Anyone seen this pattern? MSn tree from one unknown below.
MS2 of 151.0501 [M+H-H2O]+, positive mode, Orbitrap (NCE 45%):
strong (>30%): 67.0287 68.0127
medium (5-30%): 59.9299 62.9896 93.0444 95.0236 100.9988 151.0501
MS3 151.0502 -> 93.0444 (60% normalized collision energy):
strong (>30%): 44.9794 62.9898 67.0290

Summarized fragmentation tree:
C7H7N2O2+ -(C2H2O2)-> C5H5N2+
Formula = C7H8N2O3
Smiles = O=C(O)c1cc2n(n1)CCCO2
